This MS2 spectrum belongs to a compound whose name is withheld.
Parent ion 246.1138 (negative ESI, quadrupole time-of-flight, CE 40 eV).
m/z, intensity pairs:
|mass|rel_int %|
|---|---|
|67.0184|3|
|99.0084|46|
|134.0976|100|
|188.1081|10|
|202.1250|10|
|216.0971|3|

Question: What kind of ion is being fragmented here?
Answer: [M-H]-
Question: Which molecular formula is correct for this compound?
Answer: C14H17NO3
Question: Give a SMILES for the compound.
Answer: CCCc1ccc(N2CC(C(=O)O)CC2=O)cc1
